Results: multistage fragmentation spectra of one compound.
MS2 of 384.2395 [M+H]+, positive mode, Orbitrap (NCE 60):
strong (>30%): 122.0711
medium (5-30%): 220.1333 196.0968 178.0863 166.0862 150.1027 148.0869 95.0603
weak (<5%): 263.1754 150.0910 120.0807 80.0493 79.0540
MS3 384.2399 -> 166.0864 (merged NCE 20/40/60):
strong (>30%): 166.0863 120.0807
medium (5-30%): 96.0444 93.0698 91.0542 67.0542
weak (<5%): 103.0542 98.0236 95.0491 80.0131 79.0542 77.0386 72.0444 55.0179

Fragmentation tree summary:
C21H30N5O2+ -(C12H18N4)-> C9H12NO2+
formula: C21H29N5O2
class: Piperazines
smiles: O=C1C2C3CCC(C3)C2C(=O)N1CCCCN1CCN(c2ncccn2)CC1
name: Tandospirone
